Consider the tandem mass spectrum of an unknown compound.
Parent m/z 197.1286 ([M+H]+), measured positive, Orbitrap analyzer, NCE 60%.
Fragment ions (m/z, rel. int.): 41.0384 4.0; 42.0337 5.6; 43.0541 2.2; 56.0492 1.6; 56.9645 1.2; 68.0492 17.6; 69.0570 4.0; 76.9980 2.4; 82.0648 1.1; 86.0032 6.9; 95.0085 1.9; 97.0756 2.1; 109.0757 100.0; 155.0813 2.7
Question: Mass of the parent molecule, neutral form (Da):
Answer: 196.1212
Question: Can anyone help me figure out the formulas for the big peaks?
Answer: 109.0757 C6H9N2+, 41.0384 C3H5+
Question: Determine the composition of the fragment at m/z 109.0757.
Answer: C6H9N2+
Question: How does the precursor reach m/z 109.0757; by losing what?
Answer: C4H8O2
Question: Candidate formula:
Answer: C10H16N2O2
Question: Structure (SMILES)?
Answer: Cc1nn(C(C)C)c(C)c1CC(=O)O
